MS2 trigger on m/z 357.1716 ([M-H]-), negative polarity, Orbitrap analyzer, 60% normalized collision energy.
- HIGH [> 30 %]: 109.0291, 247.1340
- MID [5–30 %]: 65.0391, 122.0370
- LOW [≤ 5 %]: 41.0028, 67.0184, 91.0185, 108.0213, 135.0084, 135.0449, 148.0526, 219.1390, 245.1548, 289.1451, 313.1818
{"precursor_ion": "C21H25O5-", "fragments": "247.1340 C15H19O3-, 122.0370 C7H6O2-, 109.0291 C6H5O2-", "formula": "C21H26O5", "rdbe": "9", "class": "Organic oxygen compounds / Organooxygen compounds", "smiles": "O=C(CCCCCCCCc1ccc(O)c(O)c1)c1c(O)cccc1O", "name": "Malabaricone C", "main_family": "Myristicaceae"}
